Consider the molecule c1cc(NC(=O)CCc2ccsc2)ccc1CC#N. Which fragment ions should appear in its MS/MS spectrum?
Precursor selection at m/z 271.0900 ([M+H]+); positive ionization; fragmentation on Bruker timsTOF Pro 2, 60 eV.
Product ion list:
Strong (over 30%): 97.011. Medium (5 to 30%): 77.038,93.057,111.027. Weak (up to 5%): 67.054,68.979,106.066.
